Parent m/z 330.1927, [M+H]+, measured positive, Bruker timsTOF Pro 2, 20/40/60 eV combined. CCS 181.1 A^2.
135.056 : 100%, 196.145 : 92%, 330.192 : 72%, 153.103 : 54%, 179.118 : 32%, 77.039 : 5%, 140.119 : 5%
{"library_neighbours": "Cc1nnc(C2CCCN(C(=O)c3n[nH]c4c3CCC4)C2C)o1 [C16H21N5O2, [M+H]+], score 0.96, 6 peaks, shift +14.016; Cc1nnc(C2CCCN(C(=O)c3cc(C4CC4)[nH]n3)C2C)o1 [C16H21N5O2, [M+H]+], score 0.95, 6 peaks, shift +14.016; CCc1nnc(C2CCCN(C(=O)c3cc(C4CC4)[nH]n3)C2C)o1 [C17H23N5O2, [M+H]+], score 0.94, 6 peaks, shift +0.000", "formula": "C17H23N5O2", "fragments": "196.145 C10H18N3O+; 153.103 C8H13N2O+; 135.056 C7H7N2O+", "rdbe": "9", "smiles": "c12c(C(=O)N3CCCC(c4nnc(CC)o4)C3C)n[nH]c1CCC2", "name": "(2S,3S)-1-{1H,4H,5H,6H-cyclopenta[c]pyrazole-3-carbonyl}-3-(5-ethyl-1,3,4-oxadiazol-2-yl)-2-methylpiperidine"}
